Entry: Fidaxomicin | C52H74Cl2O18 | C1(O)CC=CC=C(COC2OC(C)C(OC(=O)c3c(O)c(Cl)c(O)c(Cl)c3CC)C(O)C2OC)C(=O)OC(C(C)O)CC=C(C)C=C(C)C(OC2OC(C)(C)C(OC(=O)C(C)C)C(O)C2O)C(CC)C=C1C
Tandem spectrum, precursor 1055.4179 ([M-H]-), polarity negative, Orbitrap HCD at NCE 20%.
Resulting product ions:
- +++ (>30%): 230.9610 [C9H5Cl2O3-],248.9716 [C9H7Cl2O4-]
- ++ (5-30%): 409.0445 [C16H19Cl2O8-]
